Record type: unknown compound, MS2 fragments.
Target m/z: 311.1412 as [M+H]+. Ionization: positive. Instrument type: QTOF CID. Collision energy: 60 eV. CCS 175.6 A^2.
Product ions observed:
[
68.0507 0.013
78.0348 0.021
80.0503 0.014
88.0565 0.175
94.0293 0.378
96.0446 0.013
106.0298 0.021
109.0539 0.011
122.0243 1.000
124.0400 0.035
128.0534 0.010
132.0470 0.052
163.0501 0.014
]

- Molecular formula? C15H19FN2O4
- Best-matching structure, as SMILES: CC(C)Oc1ccc(C(=O)N2CC(F)CC2CC(=O)O)cn1
